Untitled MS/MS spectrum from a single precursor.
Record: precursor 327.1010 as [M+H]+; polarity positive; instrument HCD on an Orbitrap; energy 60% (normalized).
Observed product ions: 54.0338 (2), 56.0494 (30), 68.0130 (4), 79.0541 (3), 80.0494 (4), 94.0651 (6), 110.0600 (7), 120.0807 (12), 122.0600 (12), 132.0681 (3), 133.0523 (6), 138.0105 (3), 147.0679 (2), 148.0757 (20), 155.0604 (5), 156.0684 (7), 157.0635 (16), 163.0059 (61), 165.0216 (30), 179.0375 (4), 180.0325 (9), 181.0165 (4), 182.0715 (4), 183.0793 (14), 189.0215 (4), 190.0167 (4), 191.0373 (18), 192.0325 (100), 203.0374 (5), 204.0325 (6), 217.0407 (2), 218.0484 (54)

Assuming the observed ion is [M+H]+, M is 327.1010 - 1.0073 = 326.0937 Da.
Even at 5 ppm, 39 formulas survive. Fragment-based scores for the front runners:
C12H12F2N6O3 -0.5 ppm, 100%
C17H15ClN4O +0.9 ppm, 100%
C16H15N4O2P +1.4 ppm, 100%
C15H11FN6O2 +3.0 ppm, 100%
C9H13F3N6O4 -4.0 ppm, 100%
Although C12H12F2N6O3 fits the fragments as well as C17H15ClN4O does, the formula is C17H15ClN4O (+0.9 ppm, RDBE 12).
Product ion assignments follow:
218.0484 C11H9ClN3+, loss of C6H7NO
192.0325 C9H7ClN3+, loss of C8H9NO
191.0373 C10H8ClN2+, loss of C7H8N2O
165.0216 C8H6ClN2+, loss of C9H10N2O
163.0059 C8H4ClN2+, loss of C9H12N2O
157.0635 C9H7N3+, loss of C8H9ClNO
148.0757 C9H10NO+, loss of C8H6ClN3
120.0807 C8H10N+, loss of C9H6ClN3O
56.0494 C3H6N+, loss of C14H10ClN3O
Substructures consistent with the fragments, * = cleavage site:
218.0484 *C1CN(c2ncnc3ccc(Cl)cc23)C1
165.0216 *c1ncnc2ccc(Cl)cc12
163.0059 *c1ncnc2ccc(Cl)cc12
148.0757 *CC(C*)Oc1ccnc(C)c1
Confirmed: c1cc(OC2CN(c3ncnc4ccc(Cl)cc34)C2)cc(C)n1 (C17H15ClN4O).
